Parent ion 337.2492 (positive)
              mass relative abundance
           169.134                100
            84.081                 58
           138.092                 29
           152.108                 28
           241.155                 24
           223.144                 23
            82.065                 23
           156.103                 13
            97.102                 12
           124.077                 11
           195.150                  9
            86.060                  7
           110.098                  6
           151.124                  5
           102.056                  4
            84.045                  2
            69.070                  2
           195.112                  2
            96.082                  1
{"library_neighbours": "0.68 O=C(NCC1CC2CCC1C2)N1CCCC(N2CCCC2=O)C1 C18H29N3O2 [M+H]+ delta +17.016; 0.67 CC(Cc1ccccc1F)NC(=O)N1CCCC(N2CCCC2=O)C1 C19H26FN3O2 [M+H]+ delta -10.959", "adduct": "[M+H]+", "formula": "C19H32N2O3", "diagnostic_ions": "84.081 = tetrahydropyridinium (piperidine type)", "smiles": "CC1CCCC(OC(C)C(=O)N2CCC(N3CCCC3=O)CC2)C1", "instrument": "Bruker timsTOF Pro 2", "collision_energy": "40 eV", "ccs": "183.3"}
